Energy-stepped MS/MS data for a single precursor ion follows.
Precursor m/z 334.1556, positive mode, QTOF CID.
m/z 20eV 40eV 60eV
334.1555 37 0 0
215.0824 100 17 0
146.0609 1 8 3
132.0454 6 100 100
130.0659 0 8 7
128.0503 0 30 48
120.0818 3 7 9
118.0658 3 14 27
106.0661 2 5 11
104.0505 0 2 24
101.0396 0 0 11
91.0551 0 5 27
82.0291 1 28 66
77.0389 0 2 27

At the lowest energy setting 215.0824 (C12H11N2O2+) is the base peak; at the highest, 132.0454 (C8H6NO+) is.
Q: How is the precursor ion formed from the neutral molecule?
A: [M+H]+
Q: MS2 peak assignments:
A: 215.0824 C12H11N2O2+, 132.0454 C8H6NO+, 128.0503 C9H6N+, 118.0658 C8H8N+, 106.0661 C7H8N+, 104.0505 C7H6N+, 101.0396 C8H5+, 91.0551 C7H7+
Q: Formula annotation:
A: C20H19N3O2
Q: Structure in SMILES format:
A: Cc1cc(C(=O)Nc2ccccc2CN2CCc3ccccc32)on1
Q: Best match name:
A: N-{2-[(2,3-dihydro-1H-indol-1-yl)methyl]phenyl}-3-methyl-1,2-oxazole-5-carboxamide
